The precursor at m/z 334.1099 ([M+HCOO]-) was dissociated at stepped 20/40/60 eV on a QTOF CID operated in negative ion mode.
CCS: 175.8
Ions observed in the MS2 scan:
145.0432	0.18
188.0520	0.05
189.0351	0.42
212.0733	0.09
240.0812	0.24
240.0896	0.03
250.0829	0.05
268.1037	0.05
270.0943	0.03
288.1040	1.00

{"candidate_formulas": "C7H18F2N5O3P (+0.6 ppm), C16H16FNO3 (+1.0 ppm), C10H22Cl2FN3O (-2.4 ppm), C10H17FN5O2P (+4.5 ppm), C9H13F2N7O2 (+6.3 ppm); 31 CHNOPSFCl formulas within 10 ppm", "formula": "C16H16FNO3", "fragments": "288.1040 C16H15FNO3-, 270.0943 C16H13FNO2-, 188.0520 C11H7FNO-", "smiles": "O=C(c1ccc(F)c2ccccc12)N1CC(O)CC1CO"}
